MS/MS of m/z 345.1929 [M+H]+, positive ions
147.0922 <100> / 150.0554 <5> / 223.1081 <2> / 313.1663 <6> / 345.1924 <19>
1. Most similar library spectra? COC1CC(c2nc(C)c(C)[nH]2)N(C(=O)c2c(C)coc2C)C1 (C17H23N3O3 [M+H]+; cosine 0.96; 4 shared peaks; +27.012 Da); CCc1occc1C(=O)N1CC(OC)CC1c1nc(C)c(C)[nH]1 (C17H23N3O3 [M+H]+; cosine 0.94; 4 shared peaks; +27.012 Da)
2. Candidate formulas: C18H24N4O3 (+2.3 ppm), C9H29N8O2PS (-4.5 ppm), C13H30FN2O5P (-5.8 ppm), C11H29FN6OS2 (+8.1 ppm); 41 CHNOPSFCl formulas within 10 ppm
3. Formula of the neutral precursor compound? C18H24N4O3
4. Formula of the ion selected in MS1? C18H25N4O3+
5. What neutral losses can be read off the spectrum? CH4O (methanol) to 313.1663
6. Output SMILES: COc1nc(C)ccc1C(=O)N1CC(OC)CC1c1nc(C)c(C)[nH]1
7. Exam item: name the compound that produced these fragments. 3-[(2S,4R)-2-(4,5-dimethyl-1H-imidazol-2-yl)-4-methoxypyrrolidine-1-carbonyl]-2-methoxy-6-methylpyridine
8. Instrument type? Bruker timsTOF Pro 2
9. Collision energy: 20 eV
10. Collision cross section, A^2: 185.7
